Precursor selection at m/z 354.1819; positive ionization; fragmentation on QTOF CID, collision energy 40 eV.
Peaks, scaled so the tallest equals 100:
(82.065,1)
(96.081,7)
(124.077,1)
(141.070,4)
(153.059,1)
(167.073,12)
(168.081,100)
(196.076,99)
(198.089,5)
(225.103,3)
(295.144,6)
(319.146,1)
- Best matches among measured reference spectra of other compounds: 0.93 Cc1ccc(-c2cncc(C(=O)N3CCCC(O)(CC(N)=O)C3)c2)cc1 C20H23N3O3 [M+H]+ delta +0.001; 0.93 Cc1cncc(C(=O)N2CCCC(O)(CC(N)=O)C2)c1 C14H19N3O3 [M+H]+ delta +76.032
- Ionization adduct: [M+H]+
- exact_mass_neutral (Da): 353.1739
- Empirical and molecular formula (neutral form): C20H23N3O3
- How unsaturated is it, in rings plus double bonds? 11
- Functional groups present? amide, alcohol, benzene ring, pyridine, piperidine
- What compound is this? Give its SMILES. Cc1cccc(-c2cncc(C(=O)N3CCCC(O)(CC(N)=O)C3)c2)c1
